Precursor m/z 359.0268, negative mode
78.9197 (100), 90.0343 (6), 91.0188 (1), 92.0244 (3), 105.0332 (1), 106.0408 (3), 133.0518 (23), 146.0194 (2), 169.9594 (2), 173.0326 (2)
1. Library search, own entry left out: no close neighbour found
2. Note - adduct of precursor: [M-H]-
3. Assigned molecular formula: C14H13BrN6O
4. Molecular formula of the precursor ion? C14H12BrN6O-
5. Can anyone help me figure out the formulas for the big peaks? 133.0518 C6H5N4-, 90.0343 C6H4N-, 78.9197 Br-
6. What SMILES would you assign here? Brc1ccccc1NC(=O)CNc1ncnc2c1cnn2C
7. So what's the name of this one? N-(2-bromophenyl)-2-({1-methyl-1H-pyrazolo[3,4-d]pyrimidin-4-yl}amino)acetamide
8. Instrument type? Bruker timsTOF Pro 2
9. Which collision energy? 60 eV
10. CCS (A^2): 173.2
